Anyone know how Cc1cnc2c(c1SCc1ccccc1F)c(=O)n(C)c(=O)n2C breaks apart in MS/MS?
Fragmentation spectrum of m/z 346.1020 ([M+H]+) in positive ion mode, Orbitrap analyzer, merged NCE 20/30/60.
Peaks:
Ion m/z  relative abundance
97.010  0.164
109.045  0.118
125.029  0.032
152.040  0.022
153.048  0.060
191.069  0.068
222.033  0.033
223.059  0.027
233.072  0.022
236.049  0.162
237.057  1.000
346.101  0.408
